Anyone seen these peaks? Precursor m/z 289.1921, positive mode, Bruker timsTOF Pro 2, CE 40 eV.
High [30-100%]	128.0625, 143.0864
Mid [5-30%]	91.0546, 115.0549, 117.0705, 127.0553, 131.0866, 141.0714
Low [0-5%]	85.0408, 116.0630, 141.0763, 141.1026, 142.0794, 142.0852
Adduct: [M+H]+
Neutral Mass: 288.1838
Precursor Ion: C17H25N2O2+
Fragments: 143.0864 C11H11+; 141.0714 C11H9+; 131.0866 C10H11+; 128.0625 C10H8+; 127.0553 C10H7+; 117.0705 C9H9+; 115.0549 C9H7+; 91.0546 C7H7+
Diagnostic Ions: 91.0546 = benzyl/tropylium
Formula: C17H24N2O2
Rdbe: 7
Groups: urea; benzene ring
Smiles: CC1CC1CNC(=O)NCC1CCOC1c1ccccc1
